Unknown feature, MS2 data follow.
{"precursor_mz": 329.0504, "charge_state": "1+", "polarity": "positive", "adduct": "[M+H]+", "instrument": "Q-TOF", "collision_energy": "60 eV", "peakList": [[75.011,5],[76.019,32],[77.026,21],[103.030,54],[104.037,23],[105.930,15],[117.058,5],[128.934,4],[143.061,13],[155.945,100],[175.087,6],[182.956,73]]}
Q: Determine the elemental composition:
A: C13H17BrN2O3
Q: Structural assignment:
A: CCOC(=O)c1nc(N2CC(C)(OC)C2)ccc1Br
